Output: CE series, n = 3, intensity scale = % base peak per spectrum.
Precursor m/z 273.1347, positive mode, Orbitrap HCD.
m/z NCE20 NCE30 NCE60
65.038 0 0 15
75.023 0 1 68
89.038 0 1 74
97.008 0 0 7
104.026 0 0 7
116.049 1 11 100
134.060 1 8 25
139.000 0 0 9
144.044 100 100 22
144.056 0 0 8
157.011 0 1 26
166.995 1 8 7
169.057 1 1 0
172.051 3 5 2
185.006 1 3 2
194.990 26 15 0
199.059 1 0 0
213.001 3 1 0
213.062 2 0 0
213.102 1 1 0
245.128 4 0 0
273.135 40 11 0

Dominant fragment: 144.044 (C9H6NO+) at low energy, 116.049 (C8H6N+) at high energy.
1. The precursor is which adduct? [M+H]+
2. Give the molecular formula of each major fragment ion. 144.044 C9H6NO+, 134.060 C8H8NO+, 116.049 C8H6N+, 89.038 C7H5+, 75.023 C6H3+, 65.038 C5H5+
3. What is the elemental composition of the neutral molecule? C14H16N4O2
4. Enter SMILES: COC1CCN(C(=O)c2cccc(-n3ccnn3)c2)C1
